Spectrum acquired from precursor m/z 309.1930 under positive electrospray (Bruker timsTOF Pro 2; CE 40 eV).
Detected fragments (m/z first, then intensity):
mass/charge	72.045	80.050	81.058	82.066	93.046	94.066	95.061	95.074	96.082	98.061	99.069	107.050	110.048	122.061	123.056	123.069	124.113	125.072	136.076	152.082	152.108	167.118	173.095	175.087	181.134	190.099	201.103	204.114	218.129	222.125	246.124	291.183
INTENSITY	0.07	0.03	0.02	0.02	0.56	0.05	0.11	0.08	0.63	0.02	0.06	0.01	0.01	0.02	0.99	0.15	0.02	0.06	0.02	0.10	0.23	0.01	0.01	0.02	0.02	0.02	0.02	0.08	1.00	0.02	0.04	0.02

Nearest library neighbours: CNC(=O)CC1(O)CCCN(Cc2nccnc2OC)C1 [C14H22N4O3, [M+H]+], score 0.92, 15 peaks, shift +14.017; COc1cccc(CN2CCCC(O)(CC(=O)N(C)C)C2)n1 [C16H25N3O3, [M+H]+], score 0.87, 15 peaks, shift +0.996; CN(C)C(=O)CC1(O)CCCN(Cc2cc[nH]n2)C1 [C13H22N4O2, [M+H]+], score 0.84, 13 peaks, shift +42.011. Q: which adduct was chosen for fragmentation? [M+H]+. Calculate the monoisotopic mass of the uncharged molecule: 308.1848. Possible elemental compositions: C15H24N4O3 (+2.9 ppm), C9H25N8O2P (+6.2 ppm), C14H28O7 (+7.2 ppm); 14 CHNOPSFCl formulas within 10 ppm. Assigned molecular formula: C15H24N4O3. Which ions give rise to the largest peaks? 218.129 C12H16N3O+; 123.056 C6H7N2O+; 96.082 C6H10N+. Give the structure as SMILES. COc1nccnc1CN1CCCC(O)(CC(=O)N(C)C)C1. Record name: 2-{3-hydroxy-1-[(3-methoxypyrazin-2-yl)methyl]piperidin-3-yl}-N,N-dimethylacetamide.
